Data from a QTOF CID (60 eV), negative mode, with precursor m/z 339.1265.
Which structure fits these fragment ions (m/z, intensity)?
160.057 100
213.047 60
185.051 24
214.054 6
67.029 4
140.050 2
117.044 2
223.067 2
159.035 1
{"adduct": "[M-H]-", "formula": "C18H17FN4O2", "smiles": "Cc1nc2cc(F)ccc2cc1C(=O)NC1CC(O)C1n1cccn1"}
